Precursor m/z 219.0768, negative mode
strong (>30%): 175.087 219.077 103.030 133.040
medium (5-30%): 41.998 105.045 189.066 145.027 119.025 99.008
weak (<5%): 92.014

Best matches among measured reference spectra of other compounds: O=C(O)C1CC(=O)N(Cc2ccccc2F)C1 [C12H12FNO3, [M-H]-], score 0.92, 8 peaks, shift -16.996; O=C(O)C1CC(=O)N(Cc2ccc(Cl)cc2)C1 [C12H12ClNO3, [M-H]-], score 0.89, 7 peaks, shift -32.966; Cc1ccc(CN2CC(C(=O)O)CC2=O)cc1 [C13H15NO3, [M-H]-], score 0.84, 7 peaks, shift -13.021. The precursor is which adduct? [M-H]-. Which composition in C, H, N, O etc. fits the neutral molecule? C11H12N2O3. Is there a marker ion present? 41.998 = cyanate. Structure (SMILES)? O=C(O)C1CC(=O)N(Cc2cccnc2)C1. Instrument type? Orbitrap ID-X. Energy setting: NCE 30.
